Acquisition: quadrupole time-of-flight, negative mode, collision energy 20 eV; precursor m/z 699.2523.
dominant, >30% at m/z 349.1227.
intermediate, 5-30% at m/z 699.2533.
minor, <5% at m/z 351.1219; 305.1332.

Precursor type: [2M-H]-. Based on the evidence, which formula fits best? C17H22N2O4S. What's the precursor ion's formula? C34H43N4O8S2-. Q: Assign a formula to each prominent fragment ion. 349.1227 C17H21N2O4S-. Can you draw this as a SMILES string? NS(=O)(=O)c1ccc(N2CCCC3(CC=CCC3)C2)c(C(=O)O)c1. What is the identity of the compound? 2-{2-azaspiro[5.5]undec-8-en-2-yl}-5-sulfamoylbenzoic acid.
